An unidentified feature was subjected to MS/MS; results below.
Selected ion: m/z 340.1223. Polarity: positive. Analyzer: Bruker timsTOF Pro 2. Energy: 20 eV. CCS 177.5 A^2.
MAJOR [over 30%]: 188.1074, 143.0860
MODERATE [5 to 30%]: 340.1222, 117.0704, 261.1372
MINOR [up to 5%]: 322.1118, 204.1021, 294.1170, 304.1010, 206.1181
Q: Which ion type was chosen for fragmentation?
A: [M+H]+
Q: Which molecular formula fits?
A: C16H21NO5S
Q: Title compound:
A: 2-[1-(2-methanesulfonylpropanoyl)piperidin-4-yl]benzoic acid
Q: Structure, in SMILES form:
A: CC(C(=O)N1CCC(c2ccccc2C(=O)O)CC1)S(C)(=O)=O
